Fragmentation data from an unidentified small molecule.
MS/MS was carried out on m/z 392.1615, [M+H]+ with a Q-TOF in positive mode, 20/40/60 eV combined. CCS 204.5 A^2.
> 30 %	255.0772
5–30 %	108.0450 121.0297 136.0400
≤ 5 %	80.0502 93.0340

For [M+H]+ the neutral molecule weighs 392.1615 - 1.0073 = 391.1542.
Got 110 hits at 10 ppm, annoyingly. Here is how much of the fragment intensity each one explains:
C16H27Cl2N5O2 +0.1 ppm, 100%
C19H22FN3O5 -0.3 ppm, 100%
C15H21N9O2S +0.8 ppm, 100%
C22H21N3O4 +2.6 ppm, 100%
Tied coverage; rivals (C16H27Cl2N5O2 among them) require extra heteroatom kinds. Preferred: C22H21N3O4, +2.6 ppm, RDBE 14.
Given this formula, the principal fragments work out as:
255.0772 C14H11N2O3+, loss of C8H11NO
136.0400 C7H6NO2+, loss of C15H16N2O2
121.0297 C7H5O2+, loss of C15H17N3O2
108.0450 C6H6NO+, loss of C16H16N2O3
80.0502 C5H6N+, loss of C17H16N2O4
Bond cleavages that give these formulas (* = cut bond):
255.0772 *C(=O)c1ccc(NC(=O)c2ccn(C)c(=O)c2)cc1
136.0400 *C(=O)c1ccn(C)c(=O)c1
108.0450 *c1ccn(C)c(=O)c1
Identified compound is N-{4-[(4-ethoxyphenyl)carbamoyl]phenyl}-1-methyl-2-oxo-1,2-dihydropyridine-4-carboxamide; C22H21N3O4; CCOc1ccc(NC(=O)c2ccc(NC(=O)c3ccn(C)c(=O)c3)cc2)cc1
